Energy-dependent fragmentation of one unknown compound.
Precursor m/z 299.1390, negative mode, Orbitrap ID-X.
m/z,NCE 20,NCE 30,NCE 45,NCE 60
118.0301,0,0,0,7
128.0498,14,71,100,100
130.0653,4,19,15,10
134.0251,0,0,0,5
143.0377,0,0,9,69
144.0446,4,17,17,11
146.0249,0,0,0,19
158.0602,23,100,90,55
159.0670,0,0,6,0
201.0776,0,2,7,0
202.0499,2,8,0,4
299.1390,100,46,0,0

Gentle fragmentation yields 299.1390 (C17H19N2O3-) as the main ion, while stronger fragmentation makes 128.0498 (C9H6N-) the main ion.
Precursor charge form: [M-H]-
Formula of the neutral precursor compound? C17H20N2O3
Canonical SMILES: COc1ccc2nccc(C(=O)NCC3CCOCC3)c2c1
